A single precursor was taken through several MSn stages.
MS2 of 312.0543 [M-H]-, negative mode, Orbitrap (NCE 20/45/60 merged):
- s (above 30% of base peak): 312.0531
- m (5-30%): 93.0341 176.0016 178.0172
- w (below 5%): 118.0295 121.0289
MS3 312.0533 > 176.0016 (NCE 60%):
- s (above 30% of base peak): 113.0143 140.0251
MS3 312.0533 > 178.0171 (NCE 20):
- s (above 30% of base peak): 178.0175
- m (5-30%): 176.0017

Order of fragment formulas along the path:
C16H11ClN3O2- -(C8H8O2)-> C8H3ClN3-
C16H11ClN3O2- -(C8H6O2)-> C8H5ClN3-
{"formula": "C16H12ClN3O2", "class": "Organoheterocyclic compounds > Diazanaphthalenes > Benzodiazines", "smiles": "Clc1ccc2ncnc(NCc3ccc4c(c3)OCO4)c2c1", "name": "MBCQ"}
